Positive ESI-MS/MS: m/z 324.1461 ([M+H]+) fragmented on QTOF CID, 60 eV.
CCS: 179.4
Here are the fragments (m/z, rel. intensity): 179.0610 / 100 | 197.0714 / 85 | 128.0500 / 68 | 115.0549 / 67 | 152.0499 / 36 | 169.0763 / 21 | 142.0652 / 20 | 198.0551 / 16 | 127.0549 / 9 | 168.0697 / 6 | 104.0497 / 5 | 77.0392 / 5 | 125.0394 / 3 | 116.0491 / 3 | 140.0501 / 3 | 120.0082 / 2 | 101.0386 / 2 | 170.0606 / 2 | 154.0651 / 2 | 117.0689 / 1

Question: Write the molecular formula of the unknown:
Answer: C17H17N5O2
Question: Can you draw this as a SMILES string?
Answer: C(C)(Cn1cncn1)NC(=O)c1ccc(-c2ccccc2)[nH]c1=O
